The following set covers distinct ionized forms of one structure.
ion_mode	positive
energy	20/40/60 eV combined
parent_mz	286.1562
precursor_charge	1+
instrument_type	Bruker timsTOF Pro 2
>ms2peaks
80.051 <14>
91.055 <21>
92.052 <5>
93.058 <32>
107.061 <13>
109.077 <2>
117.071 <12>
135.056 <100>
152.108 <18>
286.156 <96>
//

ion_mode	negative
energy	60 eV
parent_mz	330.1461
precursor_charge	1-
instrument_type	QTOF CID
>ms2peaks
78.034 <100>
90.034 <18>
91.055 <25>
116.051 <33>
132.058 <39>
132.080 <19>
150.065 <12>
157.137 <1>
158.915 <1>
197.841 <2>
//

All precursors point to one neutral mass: 285.1489 from 286.1562 as [M+H]+; 285.1479 from 330.1461 as [M+HCOO]-.
What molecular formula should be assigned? C16H19N3O2
Which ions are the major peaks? from the [M+H]+ precursor, 152.108 C9H14NO+; 135.056 C7H7N2O+; 93.058 C6H7N+; 91.055 C7H7+; 80.051 C5H6N+
What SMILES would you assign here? O=C(NCc1ccncc1)NC(CO)Cc1ccccc1
